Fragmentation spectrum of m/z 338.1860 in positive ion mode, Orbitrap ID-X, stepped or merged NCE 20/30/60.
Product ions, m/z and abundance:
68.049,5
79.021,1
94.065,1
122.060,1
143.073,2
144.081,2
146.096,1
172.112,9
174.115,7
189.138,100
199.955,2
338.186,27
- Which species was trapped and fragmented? [M+H]+
- Molecular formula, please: C20H23N3O2
- Which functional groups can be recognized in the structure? methoxy, urea, benzene ring
- Compound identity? 1-(3,4-dihydro-2H-pyrrol-5-yl)-1-(4-ethylphenyl)-3-(2-methoxyphenyl)urea
- Structural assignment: CCc1ccc(N(C(=O)Nc2ccccc2OC)C2=NCCC2)cc1
